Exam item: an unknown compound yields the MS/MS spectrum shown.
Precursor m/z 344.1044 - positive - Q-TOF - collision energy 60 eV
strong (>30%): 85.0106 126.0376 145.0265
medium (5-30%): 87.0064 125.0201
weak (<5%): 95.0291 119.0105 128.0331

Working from [M+H]+: M = 344.1044 - 1.0073 = 343.0971 Da.
Accurate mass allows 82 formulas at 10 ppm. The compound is C15H16F3N3OS (+1.5 ppm, 8 rings plus double bonds).
Annotated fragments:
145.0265 C7H4F3+, loss of C8H13N3OS
126.0376 C6H8NS+, loss of C9H9F3N2O
125.0201 C7H3F2+, loss of C8H14FN3OS
Putative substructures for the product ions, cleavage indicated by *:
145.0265 *Cc1cc(F)c(F)c(F)c1
126.0376 *Cc1nc(C)sc1C
These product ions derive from Cc1nc(CNC(=O)N(C)Cc2cc(F)c(F)c(F)c2)c(C)s1, molecular formula C15H16F3N3OS.
